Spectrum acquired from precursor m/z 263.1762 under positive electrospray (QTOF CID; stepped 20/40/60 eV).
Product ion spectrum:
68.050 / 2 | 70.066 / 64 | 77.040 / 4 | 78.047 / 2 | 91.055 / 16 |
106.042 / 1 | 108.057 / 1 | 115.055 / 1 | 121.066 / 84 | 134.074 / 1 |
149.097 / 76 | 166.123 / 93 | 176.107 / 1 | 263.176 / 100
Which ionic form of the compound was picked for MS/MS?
[M+H]+
What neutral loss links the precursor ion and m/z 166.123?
C5H7NO
Suggest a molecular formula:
C15H22N2O2
What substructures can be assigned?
amide; methoxy; secondary amine; benzene ring; pyrrolidine
Structure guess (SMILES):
COc1cccc(CC(C)NC(=O)C2CCCN2)c1
